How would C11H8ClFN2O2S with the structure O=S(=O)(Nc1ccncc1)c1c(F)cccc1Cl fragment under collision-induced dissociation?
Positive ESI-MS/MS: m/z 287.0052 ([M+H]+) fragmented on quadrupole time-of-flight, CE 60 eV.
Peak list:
**>30%** 67.042 94.053 [C5H6N2+]
**5-30%** 93.045 [C5H5N2+]
**<5%** 108.984 [C6H2Cl+] 128.990 [C6H3ClF+] 79.042 [C5H5N+] 140.050 96.044
Ion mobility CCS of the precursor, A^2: 157.6
